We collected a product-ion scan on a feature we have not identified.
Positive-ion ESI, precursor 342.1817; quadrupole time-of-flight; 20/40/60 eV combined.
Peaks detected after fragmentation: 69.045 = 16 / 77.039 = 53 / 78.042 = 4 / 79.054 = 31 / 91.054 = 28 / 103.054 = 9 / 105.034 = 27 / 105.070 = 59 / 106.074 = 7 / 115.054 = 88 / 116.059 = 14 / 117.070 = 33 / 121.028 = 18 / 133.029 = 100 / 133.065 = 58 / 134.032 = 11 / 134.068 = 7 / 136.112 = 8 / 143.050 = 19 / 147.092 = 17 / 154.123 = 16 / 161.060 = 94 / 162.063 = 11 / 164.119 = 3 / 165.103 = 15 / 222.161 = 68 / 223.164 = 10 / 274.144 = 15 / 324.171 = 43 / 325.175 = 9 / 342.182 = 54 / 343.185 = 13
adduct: [M+H]+
formula: C19H23N3O3
groups: amide, alcohol, benzene ring, pyrazole
smiles: O=C(NC1CC(Cn2cccn2)CC1O)c1ccccc1OC1CC1
name: rac-2-cyclopropoxy-N-[(1R,2R)-2-hydroxy-4-[(1H-pyrazol-1-yl)methyl]cyclopentyl]benzamide
